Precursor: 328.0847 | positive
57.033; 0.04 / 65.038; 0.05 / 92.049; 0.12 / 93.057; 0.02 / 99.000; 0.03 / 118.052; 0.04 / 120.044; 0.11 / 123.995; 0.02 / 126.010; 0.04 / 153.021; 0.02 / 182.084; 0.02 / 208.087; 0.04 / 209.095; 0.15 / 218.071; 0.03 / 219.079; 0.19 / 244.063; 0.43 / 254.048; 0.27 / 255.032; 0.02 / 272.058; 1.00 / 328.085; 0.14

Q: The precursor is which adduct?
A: [M+H]+
Q: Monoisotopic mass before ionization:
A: 327.0775
Q: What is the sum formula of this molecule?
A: C17H14ClN3O2
Q: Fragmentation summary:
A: 272.058 C14H11ClN3O+; 254.048 C14H9ClN3+; 244.063 C13H11ClN3+; 219.079 C14H9N3+; 209.095 C13H11N3+
Q: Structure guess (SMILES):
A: CCC(=O)Nc1ccccc1-c1nc2cc(Cl)ccc2[nH]c1=O
Q: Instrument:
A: Orbitrap ID-X, MSn scans merged into one pseudo-MS2
Q: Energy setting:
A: NCE 15/20/40/60 merged
